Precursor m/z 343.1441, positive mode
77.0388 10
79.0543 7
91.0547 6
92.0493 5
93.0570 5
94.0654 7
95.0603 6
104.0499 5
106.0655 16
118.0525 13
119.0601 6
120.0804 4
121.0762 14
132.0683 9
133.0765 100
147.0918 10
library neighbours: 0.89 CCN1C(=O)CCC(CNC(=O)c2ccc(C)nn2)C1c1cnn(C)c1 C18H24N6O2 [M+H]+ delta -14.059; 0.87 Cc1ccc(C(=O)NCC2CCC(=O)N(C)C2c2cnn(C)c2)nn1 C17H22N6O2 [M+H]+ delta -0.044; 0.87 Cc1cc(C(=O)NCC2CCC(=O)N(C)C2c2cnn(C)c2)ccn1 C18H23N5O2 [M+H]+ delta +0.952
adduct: [M+H]+
formula: C14H22N4O4S
smiles: C1OCC1S(=O)(=O)NCC1CCC(=O)N(C)C1c1cnn(C)c1
instrument: Bruker timsTOF Pro 2
collision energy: 60 eV
ccs: 179.3
